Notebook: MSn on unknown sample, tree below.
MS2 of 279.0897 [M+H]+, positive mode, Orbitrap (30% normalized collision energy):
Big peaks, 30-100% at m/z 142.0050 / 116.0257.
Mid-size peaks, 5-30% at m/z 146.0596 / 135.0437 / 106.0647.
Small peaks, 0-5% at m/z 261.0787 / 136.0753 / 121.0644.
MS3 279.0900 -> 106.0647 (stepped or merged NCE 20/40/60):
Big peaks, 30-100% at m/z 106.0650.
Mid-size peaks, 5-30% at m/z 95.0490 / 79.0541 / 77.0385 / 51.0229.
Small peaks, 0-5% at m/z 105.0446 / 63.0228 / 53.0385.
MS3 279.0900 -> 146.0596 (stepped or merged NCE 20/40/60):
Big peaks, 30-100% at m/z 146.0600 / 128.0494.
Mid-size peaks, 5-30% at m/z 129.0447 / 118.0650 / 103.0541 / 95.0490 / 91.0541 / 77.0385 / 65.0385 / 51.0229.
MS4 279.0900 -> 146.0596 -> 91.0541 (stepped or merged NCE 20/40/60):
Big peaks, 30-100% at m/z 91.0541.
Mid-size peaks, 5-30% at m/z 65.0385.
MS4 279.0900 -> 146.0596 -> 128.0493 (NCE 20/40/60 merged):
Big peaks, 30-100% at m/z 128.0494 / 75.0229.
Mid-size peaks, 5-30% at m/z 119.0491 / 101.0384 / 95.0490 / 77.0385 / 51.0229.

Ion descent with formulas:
C14H16ClN2O2+ -(C7H8ClNO2)-> C7H8N+
C14H16ClN2O2+ -(C5H8ClNO)-> C9H8NO+ -(C2HNO)-> C7H7+
C14H16ClN2O2+ -(C5H8ClNO)-> C9H8NO+ -(H2O)-> C9H6N+
Q: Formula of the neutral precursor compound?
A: C14H15ClN2O2
Q: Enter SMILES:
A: C(=O)(Nc1ccc(CCO)cc1)c1cc(Cl)cn1C
